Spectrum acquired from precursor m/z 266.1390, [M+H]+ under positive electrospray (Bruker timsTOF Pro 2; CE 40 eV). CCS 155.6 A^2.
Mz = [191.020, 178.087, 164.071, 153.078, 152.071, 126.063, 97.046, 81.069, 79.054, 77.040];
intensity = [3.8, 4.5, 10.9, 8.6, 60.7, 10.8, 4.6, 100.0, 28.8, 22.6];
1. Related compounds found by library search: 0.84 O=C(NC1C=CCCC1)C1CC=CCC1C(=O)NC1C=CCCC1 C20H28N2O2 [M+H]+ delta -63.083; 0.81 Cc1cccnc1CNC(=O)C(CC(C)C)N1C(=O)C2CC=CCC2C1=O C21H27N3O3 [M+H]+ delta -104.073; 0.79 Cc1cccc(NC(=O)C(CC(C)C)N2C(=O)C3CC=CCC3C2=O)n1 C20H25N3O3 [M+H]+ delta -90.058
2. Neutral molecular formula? C14H19NO4
3. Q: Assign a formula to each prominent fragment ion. 178.087 C10H12NO2+; 164.071 C9H10NO2+; 153.078 C8H11NO2+; 152.071 C8H10NO2+; 81.069 C6H9+; 79.054 C6H7+; 77.040 C6H5+
4. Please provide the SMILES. C1=CCC2C(=O)N(C(CC(C)C)C(=O)O)C(=O)C2C1
